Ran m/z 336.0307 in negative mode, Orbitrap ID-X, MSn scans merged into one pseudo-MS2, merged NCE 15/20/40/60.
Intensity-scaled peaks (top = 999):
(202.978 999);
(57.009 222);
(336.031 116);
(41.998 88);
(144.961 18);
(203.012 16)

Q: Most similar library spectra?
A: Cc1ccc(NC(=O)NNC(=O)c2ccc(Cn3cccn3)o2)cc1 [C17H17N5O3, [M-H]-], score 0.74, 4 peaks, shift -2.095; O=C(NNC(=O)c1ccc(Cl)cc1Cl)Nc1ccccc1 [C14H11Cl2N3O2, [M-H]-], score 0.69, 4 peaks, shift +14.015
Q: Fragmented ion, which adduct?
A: [M-H]-
Q: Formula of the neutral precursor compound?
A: C15H13Cl2N3O2
Q: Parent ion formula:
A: C15H12Cl2N3O2-
Q: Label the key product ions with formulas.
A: 202.978 C7H5Cl2N2O-; 57.009 CHN2O-; 41.998 CNO-
Q: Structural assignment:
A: Cc1cccc(NC(=O)NNC(=O)c2ccc(Cl)c(Cl)c2)c1
